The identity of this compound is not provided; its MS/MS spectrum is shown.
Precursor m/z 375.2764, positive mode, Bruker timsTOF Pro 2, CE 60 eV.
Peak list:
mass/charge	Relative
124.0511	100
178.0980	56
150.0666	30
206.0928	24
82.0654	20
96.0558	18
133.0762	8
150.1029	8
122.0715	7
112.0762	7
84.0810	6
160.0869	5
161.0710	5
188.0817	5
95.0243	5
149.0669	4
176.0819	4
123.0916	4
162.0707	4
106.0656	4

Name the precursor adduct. [M+H]+
Which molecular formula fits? C21H34N4O2
SMILES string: C1CC(C(=O)NC(C)C(C)C)CCN1c1cncc(OCC2CCCC2)n1
